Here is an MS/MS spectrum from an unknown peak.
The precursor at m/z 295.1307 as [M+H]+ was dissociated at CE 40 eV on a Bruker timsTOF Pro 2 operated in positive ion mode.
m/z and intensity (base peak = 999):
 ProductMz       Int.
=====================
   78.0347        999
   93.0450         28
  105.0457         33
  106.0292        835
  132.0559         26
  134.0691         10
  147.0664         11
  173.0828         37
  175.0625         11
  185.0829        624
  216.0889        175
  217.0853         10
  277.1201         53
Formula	C15H14N6O
Smiles	Cc1ccc(-n2nc(C)cc2NC(=O)c2cccnc2)nn1
